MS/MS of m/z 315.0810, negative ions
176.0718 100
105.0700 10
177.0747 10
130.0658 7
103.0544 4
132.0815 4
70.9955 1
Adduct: [M-H]-
Neutral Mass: 316.0882
Candidate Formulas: C16H16N2O3S (+0.4 ppm), C13H23ClF2S2 (-4.7 ppm), C9H19ClFN4O3P (+4.9 ppm), C17H17O4P (+5.8 ppm), C11H22FO5PS (-8.5 ppm); 66 CHNOPSFCl formulas within 10 ppm
Formula: C16H16N2O3S
Fragments: 176.0718 C10H10NO2-; 130.0658 C9H8N-; 105.0700 C8H9-
Smiles: Cc1nc(CC(=O)N2Cc3ccccc3CC2C(=O)O)cs1
Instrument: Bruker timsTOF Pro 2
Collision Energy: 40 eV
Ccs: 187.8
